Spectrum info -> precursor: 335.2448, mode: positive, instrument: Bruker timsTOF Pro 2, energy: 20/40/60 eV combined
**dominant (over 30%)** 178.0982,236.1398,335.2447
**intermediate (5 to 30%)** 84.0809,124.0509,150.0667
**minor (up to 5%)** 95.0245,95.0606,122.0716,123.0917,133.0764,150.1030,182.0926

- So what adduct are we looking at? [M+H]+
- Assign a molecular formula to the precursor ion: C18H31N4O2+
- Peak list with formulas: 236.1398 C12H18N3O2+; 178.0982 C9H12N3O+; 150.1030 C8H12N3+; 150.0667 C7H8N3O+; 133.0764 C8H9N2+; 124.0509 C5H6N3O+; 122.0716 C6H8N3+; 84.0809 C5H10N+
- What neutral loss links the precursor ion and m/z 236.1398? C6H13N
- Proposed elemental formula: C18H30N4O2
- Calculate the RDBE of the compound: 6
- Contained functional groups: alcohol, tertiary amine, aniline nitrogen, piperidine
- Tentative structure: OCCCOc1cncc(N2CCCC(N3CCCCCC3)C2)n1
